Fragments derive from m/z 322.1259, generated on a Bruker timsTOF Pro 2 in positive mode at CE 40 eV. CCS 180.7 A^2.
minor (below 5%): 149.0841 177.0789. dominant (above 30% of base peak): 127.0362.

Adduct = [M+H]+
Candidate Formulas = C17H17F2NO3 (+3.0 ppm), C11H18F2N5O2P (+6.2 ppm), C13H24NO4PS (+7.0 ppm); 46 CHNOPSFCl formulas within 10 ppm
Formula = C17H17F2NO3
Smiles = CN(CCO)C(=O)c1ccc(OCc2ccc(F)c(F)c2)cc1
